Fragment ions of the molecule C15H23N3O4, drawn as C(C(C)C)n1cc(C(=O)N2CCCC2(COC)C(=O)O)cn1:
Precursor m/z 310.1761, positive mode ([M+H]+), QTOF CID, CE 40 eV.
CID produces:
[82.0650 ... 4 C5H8N+ | 95.0245 ... 100 C4H3N2O+ | 114.0917 ... 11 C6H12NO+ | 151.0873 ... 57 C8H11N2O+ | 222.0876 ... 5 C10H12N3O3+ | 278.1500 ... 7 C14H20N3O3+]
